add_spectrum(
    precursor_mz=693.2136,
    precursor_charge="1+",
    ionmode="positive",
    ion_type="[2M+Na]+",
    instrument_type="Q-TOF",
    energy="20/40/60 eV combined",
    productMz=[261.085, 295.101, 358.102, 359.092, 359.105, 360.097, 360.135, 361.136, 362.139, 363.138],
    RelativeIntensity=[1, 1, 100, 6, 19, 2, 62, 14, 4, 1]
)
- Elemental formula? C16H21N3OS2
